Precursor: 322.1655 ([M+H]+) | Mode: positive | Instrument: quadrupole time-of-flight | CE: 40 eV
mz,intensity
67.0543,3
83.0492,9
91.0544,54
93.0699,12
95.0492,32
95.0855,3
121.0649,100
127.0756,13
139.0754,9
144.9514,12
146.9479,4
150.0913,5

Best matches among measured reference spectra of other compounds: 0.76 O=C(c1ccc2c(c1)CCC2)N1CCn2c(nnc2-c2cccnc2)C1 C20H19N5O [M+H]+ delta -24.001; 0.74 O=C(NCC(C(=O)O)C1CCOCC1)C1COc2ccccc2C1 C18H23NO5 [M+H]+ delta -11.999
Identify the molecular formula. C17H23NO5
Which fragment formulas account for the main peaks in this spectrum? 127.0756 C7H11O2+, 121.0649 C8H9O+, 95.0492 C6H7O+, 93.0699 C7H9+, 91.0544 C7H7+
What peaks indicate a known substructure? 91.0544 = benzyl/tropylium
Proposed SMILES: O=C(Cc1ccccc1OC)NCC(C(=O)O)C1CCOCC1
